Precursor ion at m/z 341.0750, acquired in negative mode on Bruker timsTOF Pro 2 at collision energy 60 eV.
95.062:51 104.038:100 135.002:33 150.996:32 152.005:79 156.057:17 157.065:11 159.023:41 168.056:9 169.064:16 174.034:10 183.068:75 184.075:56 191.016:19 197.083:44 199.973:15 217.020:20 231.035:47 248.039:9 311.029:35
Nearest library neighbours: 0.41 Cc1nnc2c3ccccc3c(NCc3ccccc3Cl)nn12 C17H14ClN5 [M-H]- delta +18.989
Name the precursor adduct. [M-H]-
Candidate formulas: C20H16ClFO2 (0.0 ppm), C13H18N4O3S2 (+0.7 ppm), C21H11FN2O2 (+5.3 ppm); 105 CHNOPSFCl formulas within 10 ppm
What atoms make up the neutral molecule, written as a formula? C13H18N4O3S2
Precursor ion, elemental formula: C13H17N4O3S2-
Anyone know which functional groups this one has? aniline nitrogen, sulfonamide, benzene ring, imidazole
Structure, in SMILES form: N(c1cccc(NS(=O)(=O)c2cn(C)c(C)n2)c1)=S(C)(C)=O
